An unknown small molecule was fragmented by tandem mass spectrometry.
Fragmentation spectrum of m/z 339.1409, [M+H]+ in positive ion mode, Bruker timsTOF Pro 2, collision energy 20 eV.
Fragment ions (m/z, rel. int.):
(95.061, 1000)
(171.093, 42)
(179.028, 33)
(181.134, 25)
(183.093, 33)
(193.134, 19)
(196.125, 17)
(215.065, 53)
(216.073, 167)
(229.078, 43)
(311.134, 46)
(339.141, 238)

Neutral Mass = 338.1325
Precursor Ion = C14H20FN6OS+
Fragments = 215.065 C9H12FN2OS+, 179.028 C8H7N2OS+, 171.093 C8H12FN2O+, 95.061 C5H7N2+
Formula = C14H19FN6OS
Rdbe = 8
Groups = amide, tertiary amine, pyrrolidine, pyrazole
Smiles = CN(CC1CC(F)CN1Cc1ccnn1C)C(=O)c1cnns1
